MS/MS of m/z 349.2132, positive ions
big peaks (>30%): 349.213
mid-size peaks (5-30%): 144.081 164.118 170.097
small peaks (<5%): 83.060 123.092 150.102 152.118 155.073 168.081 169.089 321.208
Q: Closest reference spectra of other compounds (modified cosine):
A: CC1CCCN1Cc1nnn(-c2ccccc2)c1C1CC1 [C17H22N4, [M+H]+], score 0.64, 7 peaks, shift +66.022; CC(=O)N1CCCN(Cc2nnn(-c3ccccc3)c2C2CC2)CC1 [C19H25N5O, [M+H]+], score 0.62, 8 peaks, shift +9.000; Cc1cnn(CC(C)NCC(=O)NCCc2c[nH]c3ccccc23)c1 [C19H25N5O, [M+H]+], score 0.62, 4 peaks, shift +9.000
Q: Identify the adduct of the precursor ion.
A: [M+H]+
Q: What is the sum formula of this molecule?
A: C20H24N6
Q: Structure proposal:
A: Cn1ccnc1C1CCN(Cc2nnn(-c3ccccc3)c2C2CC2)C1
Q: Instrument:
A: Orbitrap ID-X
Q: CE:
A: NCE 20
